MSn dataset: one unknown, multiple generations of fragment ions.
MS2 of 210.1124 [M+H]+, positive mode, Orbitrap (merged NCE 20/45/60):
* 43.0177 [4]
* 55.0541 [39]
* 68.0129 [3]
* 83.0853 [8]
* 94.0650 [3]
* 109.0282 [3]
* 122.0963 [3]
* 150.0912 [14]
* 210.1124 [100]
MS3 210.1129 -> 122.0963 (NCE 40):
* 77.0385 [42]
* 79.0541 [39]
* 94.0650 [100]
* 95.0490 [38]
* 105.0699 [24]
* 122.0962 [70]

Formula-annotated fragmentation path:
C11H16NO3+ -(C3H4O3)-> C8H12N+
Suggest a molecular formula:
C11H15NO3
SMILES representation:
C1CCCC(c2noc(C)c2C(=O)O)C1
Compound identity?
3-cyclohexyl-5-methyl-1,2-oxazole-4-carboxylic acid
